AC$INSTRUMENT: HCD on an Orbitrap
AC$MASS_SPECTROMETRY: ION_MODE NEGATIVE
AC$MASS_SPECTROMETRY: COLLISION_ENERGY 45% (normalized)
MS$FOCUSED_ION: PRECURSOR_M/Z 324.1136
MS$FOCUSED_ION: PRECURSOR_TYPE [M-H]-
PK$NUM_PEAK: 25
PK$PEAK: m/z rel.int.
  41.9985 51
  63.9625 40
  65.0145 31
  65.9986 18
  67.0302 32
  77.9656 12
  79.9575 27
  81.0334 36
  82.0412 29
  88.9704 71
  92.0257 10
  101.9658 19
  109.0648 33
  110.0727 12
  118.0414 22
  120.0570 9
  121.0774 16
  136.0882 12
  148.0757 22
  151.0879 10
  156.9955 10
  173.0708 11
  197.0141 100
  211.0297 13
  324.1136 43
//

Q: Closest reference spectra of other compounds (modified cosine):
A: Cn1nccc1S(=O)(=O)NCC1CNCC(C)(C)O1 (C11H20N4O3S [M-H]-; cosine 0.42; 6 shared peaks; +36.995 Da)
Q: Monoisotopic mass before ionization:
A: 325.1209
Q: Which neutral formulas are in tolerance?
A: C13H19N5O3S (0.0 ppm), C11H21FN3O5P (+1.8 ppm), C10H17F2N5O5 (+3.4 ppm), C10H20FN5O4S (-3.5 ppm), C10H17F6N3O2 (-5.0 ppm); 21 CHNOPSFCl formulas within 5 ppm
Q: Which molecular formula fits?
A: C13H19N5O3S
Q: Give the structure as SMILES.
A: CCn1nccc1NS(=O)(=O)c1cnn2c1OCC(C)(C)C2
